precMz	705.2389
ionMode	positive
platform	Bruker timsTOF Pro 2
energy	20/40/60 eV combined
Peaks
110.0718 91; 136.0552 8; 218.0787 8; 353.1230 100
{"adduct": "[2M+H]+", "neutral_mass": "352.1147", "formula": "C16H15F3N4O2", "fragments": "218.0787 C10H11F3NO+; 110.0718 C5H8N3+", "smiles": "Cc1nnccc1NC(=O)NC1(c2cccc(OC(F)(F)F)c2)CC1"}
